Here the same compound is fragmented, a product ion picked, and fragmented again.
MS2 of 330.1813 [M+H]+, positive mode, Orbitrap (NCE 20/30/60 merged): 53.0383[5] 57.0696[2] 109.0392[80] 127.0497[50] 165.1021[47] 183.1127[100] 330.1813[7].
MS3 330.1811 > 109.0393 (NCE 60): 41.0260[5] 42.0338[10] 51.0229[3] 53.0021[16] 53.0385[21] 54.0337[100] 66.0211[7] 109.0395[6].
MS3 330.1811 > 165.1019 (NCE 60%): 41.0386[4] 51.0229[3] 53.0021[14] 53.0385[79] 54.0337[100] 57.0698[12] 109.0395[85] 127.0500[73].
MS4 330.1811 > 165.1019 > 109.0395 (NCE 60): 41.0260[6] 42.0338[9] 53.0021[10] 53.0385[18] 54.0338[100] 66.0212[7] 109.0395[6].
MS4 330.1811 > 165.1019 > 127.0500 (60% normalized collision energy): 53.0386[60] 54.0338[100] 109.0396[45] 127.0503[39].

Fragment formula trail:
C18H24N3O3+ -(C13H19NO2)-> C5H5N2O+
C18H24N3O3+ -(C9H11NO2)-> C9H13N2O+ -(C4H8)-> C5H5N2O+
{"formula": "C18H23N3O3", "smiles": "CCC(C)n1nc(C(=O)N2CCOc3ccc(OC)cc32)cc1C"}
